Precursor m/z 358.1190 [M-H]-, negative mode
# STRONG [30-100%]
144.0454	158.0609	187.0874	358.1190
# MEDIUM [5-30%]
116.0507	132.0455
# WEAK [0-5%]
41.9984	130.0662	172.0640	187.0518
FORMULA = C21H17N3O3
FRAGMENTS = 187.0874 C11H11N2O-; 158.0609 C10H8NO-; 144.0454 C9H6NO-
SMILES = O=C(c1c[nH]c(=O)c2ccccc12)N1CCC2(C1)C(=O)Nc1ccccc12
INSTRUMENT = Orbitrap ID-X, MSn scans merged into one pseudo-MS2
COLLISION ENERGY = NCE 20/40/45/60 merged
